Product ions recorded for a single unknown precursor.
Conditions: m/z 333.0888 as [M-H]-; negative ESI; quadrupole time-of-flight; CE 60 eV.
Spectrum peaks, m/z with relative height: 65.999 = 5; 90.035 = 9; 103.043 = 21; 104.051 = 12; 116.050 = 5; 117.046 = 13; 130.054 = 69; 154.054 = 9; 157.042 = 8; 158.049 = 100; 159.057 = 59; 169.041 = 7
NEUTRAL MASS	334.0954
PRECURSOR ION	C19H13N2O4-
FRAGMENTS	159.057 C9H7N2O-, 158.049 C9H6N2O-, 157.042 C9H5N2O-, 154.054 C10H6N2-, 130.054 C8H6N2-, 104.051 C7H6N-, 103.043 C7H5N-, 90.035 C6H4N-
FORMULA	C19H14N2O4
RDBE	14
GROUPS	lactone; amide; benzene ring
SMILES	c1ccc2c(c1)CC(C(=O)Nc1cccc(-c3cnco3)c1)OC2=O
